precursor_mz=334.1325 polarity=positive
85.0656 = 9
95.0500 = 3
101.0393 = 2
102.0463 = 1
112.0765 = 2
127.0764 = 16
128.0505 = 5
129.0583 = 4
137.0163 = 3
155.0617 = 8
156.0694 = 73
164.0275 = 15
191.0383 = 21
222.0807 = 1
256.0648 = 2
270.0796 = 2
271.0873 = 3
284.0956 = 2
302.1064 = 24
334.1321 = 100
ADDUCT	[M+H]+
NEUTRAL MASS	333.1244
FORMULA	C17H20ClN3O2
NEUTRAL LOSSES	CH4O (methanol) to 302.1064
RDBE	9
SMILES	c1nccn1-c1cccc(Cl)c1CNC(=O)C1(CCOC)CC1
NAME	N-{[2-chloro-6-(1H-imidazol-1-yl)phenyl]methyl}-1-(2-methoxyethyl)cyclopropane-1-carboxamide
INSTRUMENT	Bruker timsTOF Pro 2
COLLISION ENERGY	20/40/60 eV combined
